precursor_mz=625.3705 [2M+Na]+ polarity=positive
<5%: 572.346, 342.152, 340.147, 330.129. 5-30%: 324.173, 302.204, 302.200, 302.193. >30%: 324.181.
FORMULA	C16H23N5O
INSTRUMENT	Bruker timsTOF Pro 2
COLLISION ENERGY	20 eV
